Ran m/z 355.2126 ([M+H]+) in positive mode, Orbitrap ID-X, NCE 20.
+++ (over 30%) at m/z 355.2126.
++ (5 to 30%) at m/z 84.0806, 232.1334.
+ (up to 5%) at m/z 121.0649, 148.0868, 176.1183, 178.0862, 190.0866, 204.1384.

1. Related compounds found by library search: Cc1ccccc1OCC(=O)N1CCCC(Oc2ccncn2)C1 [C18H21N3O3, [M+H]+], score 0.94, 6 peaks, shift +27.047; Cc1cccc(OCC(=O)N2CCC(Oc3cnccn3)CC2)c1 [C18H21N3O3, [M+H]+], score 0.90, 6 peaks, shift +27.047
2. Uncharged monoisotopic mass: 354.2056
3. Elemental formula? C20H26N4O2
4. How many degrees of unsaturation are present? 10
5. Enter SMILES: Cc1cnc(N(C)C2CCCN(C(=O)COc3ccccc3C)C2)nc1
